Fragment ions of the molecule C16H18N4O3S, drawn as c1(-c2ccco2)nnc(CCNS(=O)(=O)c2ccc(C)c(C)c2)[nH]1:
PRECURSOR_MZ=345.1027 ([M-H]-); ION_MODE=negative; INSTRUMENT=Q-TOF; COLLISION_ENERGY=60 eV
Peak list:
184.044:257[C8H10NO2S-] 148.052:196[C7H6N3O-] 147.044:88 133.029:29 120.082:388 120.057:999[C6H6N3-] 119.049:118 105.033:48 105.022:26 94.030:144 92.051:38 82.041:22[C3H4N3-] 79.981:71[H2NO2S-] 79.019:175 78.973:36[HNO2S-]
